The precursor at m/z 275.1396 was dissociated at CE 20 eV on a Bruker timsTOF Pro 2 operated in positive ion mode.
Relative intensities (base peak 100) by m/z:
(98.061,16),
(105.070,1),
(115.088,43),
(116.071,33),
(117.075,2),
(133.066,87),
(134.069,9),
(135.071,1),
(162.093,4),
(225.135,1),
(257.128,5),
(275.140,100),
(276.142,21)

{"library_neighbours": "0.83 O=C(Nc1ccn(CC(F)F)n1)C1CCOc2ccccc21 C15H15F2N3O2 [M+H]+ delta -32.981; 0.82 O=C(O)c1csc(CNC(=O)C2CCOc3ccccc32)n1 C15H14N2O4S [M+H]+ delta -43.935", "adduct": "[M+H]+", "candidate_formulas": "C7H20ClFN6O2 (+1.1 ppm), C15H18N2O3 (+2.1 ppm), C10H19ClN6O (+5.2 ppm); 18 CHNOPSFCl formulas within 10 ppm", "formula": "C15H18N2O3", "smiles": "NC(=O)CC1CN(C(=O)C2CCc3cccc(O)c32)C1", "name": "2-[1-(7-hydroxy-2,3-dihydro-1H-indene-1-carbonyl)azetidin-3-yl]acetamide"}
